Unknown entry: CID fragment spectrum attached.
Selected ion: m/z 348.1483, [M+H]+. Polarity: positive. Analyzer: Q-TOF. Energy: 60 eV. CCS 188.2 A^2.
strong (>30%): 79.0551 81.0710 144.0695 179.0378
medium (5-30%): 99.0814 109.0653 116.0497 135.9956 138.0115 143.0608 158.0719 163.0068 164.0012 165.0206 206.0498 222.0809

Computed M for [M+H]+: 348.1483 - 1.0073 = 347.1410
Candidate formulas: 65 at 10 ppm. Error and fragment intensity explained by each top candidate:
C16H21N5O2S -1.6 ppm, 98%
C18H22ClN3O2 +2.8 ppm, 100%
C17H22N3O3P +3.3 ppm, 100%
C16H18FN5O3 +4.8 ppm, 100%
Candidates C18H22ClN3O2 and C17H22N3O3P share identical fragment coverage; final call C18H22ClN3O2 (+2.8 ppm, RDBE 9).
Interpreting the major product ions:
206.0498 C10H9ClN3+, loss of C8H14O2
179.0378 C9H8ClN2+, loss of C9H15NO2
163.0068 C8H4ClN2+, loss of C10H19NO2
143.0608 C9H7N2+, loss of C9H16ClNO2
135.9956 C7H3ClN+, loss of C11H20N2O2
109.0653 C7H9O+, loss of C11H14ClN3O
99.0814 C6H11O+, loss of C12H12ClN3O
81.0710 C6H9+, loss of C12H14ClN3O2
79.0551 C6H7+, loss of C12H16ClN3O2
Here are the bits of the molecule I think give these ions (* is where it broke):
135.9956 *c1ccc(C#N)cc1Cl
109.0653 *C(=O)C1(*)CCCCC1
99.0814 *C1(O)CCCCC1
81.0710 *C1(*)CCCCC1
Confirmed: N#Cc1ccc(N2CCN(C(=O)C3(O)CCCCC3)CC2)c(Cl)c1 (C18H22ClN3O2).
